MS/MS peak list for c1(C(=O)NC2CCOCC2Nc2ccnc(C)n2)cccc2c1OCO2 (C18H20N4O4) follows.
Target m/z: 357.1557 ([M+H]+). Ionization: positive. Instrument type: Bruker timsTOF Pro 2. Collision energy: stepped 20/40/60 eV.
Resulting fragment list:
83.0493/6 [C5H7O+]
95.0606/4 [C5H7N2+]
110.0717/19 [C5H8N3+]
122.0719/10 [C6H8N3+]
136.0876/6 [C7H10N3+]
149.0239/54 [C8H5O3+]
162.1032/6 [C9H12N3+]
164.0826/8 [C8H10N3O+]
174.1031/3 [C10H12N3+]
192.1138/18 [C10H14N3O+]
339.1452/12 [C18H19N4O3+]
357.1560/100 [C18H21N4O4+]
